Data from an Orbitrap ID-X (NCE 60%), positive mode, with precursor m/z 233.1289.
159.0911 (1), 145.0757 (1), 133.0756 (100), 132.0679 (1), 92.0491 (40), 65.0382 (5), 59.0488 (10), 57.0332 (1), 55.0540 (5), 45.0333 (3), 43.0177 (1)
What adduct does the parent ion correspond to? [M+H]+
Formula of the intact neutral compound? C13H16N2O2
For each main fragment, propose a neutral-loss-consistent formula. 133.0756 C8H9N2+; 65.0382 C5H5+; 59.0488 C3H7O+; 55.0540 C4H7+
Top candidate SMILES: Cc1nc2ccccc2n1C(C(=O)O)C(C)C
